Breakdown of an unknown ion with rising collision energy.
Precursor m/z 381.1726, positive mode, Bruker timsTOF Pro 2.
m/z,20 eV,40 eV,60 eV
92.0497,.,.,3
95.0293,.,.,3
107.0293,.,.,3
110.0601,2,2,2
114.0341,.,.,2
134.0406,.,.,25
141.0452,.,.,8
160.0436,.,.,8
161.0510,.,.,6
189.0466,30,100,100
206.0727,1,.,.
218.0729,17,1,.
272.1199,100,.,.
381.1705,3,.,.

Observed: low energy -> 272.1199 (C15H15FN3O+) base peak; high energy -> 189.0466 (C10H6FN2O+) base peak.
Ion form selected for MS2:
[M+H]+
Which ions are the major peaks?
272.1199 C15H15FN3O+; 218.0729 C11H9FN3O+; 189.0466 C10H6FN2O+
Which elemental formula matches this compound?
C21H21FN4O2
SMILES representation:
c1ccc(F)c(-n2ccc(C(=O)N3CCC(Oc4ncccc4C)CC3)n2)c1
